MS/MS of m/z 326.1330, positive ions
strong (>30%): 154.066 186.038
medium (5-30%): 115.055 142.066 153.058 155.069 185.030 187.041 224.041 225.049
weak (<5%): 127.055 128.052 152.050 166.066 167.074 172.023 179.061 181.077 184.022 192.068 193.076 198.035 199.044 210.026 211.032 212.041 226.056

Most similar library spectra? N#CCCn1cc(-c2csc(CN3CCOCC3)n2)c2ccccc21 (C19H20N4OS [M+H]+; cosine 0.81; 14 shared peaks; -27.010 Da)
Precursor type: [M+H]+
Anyone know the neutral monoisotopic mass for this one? 325.1249
What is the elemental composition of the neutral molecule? C18H19N3OS
Parent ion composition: C18H20N3OS+
Assign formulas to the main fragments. 225.049 C13H9N2S+, 224.041 C13H8N2S+, 154.066 C11H8N+, 153.058 C11H7N+, 142.066 C10H8N+, 115.055 C9H7+
Q: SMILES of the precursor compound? CC(C)OCc1nc(-c2cn(CCC#N)c3ccccc23)cs1
Give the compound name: 3-(3-{2-[(propan-2-yloxy)methyl]-1,3-thiazol-4-yl}-1H-indol-1-yl)propanenitrile
Instrument: Bruker timsTOF Pro 2
Collision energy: 60 eV
CCS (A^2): 178.3
